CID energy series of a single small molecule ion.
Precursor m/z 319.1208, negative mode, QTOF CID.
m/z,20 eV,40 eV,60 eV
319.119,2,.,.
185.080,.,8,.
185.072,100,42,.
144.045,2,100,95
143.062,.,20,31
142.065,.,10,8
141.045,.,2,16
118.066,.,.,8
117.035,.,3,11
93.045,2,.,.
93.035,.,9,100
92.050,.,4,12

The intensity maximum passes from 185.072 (C11H9N2O-) at low energy to 93.035 (C6H5O-) at high energy.
{"adduct": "[M-H]-", "fragments": "185.072 C11H9N2O-; 93.035 C6H5O-; 92.050 C6H6N-", "formula": "C18H16N4O2", "smiles": "O=C(NCc1ccncc1)Nc1ccnc(Oc2ccccc2)c1"}
